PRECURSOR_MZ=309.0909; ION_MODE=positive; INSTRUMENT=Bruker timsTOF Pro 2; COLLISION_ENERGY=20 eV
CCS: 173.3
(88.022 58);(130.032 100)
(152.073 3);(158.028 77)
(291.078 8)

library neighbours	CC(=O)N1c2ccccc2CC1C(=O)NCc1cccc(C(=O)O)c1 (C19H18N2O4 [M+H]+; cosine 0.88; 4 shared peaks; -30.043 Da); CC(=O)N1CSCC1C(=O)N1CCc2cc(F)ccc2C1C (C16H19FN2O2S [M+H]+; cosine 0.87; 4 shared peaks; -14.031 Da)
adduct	[M+H]+
formula	C14H16N2O4S
fragments	291.078 C14H15N2O3S+, 158.028 C6H8NO2S+, 130.032 C5H8NOS+, 88.022 C3H6NS+
groups	carboxylic acid; amide; thioether; benzene ring
smiles	CC(=O)N1CSCC1C(=O)NCc1ccc(C(=O)O)cc1
